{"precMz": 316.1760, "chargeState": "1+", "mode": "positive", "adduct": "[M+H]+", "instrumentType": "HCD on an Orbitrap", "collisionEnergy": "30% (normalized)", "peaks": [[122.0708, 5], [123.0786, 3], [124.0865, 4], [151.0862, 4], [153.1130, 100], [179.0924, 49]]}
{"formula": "C16H21N5O2", "precursor_ion": "C16H22N5O2+", "fragments": "179.0924 C8H11N4O+, 153.1130 C7H13N4+, 122.0708 C6H8N3+", "smiles": "COc1ccc(NC(=O)NCc2nccc(N(C)C)n2)c(C)c1"}
